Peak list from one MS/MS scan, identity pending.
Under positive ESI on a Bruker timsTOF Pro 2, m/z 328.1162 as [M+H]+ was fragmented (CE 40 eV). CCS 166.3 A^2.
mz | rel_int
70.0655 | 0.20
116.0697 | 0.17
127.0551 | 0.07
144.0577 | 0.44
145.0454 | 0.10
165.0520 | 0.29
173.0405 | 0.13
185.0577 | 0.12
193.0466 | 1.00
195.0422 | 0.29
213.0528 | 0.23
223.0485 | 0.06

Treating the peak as [M+H]+ leaves a neutral of 328.1162 - 1.0073 = 327.1089 Da.
Taking C16H16F3NO3 from the 54 candidates at 10 ppm (+2.1 ppm error, RDBE 8).
Assign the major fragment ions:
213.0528 C11H8F3O+, loss of C5H9NO2
195.0422 C11H6F3+, loss of C5H11NO3
185.0577 C10H8F3+, loss of C6H9NO3
145.0454 C10H6F+, loss of C6H11F2NO3
116.0697 C5H10NO2+, loss of C11H7F3O
70.0655 C4H8N+, loss of C12H9F3O3; pyrrolinium (proline/pyrrolidine immonium)
Interpreted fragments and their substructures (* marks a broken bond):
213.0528 *C(=O)C1CC1c1ccccc1C(F)(F)F
185.0577 *C1CC1c1ccccc1C(F)(F)F
116.0697 *N1CCCC1C(=O)O
70.0655 *C1CCCN1*
Answer: C16H16F3NO3, O=C(O)C1CCCN1C(=O)C1CC1c1ccccc1C(F)(F)F
